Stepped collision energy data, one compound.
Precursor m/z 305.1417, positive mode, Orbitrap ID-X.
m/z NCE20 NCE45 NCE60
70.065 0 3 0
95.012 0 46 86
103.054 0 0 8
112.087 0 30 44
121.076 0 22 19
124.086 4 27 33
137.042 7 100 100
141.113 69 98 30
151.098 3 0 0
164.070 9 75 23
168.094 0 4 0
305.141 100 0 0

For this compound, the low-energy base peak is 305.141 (C15H21N4OS+) and the high-energy base peak is 137.042 (C8H9S+).
adduct: [M+H]+
fragments: 141.113 C6H13N4+, 137.042 C8H9S+, 124.086 C6H10N3+, 112.087 C5H10N3+
formula: C15H20N4OS
smiles: CC(CNC(=O)C1CCCc2sccc21)c1nncn1C
